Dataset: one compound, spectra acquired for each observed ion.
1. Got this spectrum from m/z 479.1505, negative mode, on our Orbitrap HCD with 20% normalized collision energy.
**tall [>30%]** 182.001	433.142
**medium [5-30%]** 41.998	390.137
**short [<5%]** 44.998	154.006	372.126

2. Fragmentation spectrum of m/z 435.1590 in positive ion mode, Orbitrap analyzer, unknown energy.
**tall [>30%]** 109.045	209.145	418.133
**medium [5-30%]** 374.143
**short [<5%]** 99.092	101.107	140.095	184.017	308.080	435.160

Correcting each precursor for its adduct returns 434.1523 from 479.1505 as [M+HCOO]-, 434.1517 from 435.1590 as [M+H]+.
Question: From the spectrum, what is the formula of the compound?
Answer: C21H24ClFN4O3
Question: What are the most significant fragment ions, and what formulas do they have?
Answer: from the [M+HCOO]- precursor, 154.006 C7H5ClNO-, 41.998 CNO-
Question: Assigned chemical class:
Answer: Benzenoids > Benzene and substituted derivatives > N-phenylureas
Question: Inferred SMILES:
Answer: CC1CN(Cc2ccc(F)cc2)CCN1C(=O)COc1ccc(Cl)cc1NC(N)=O
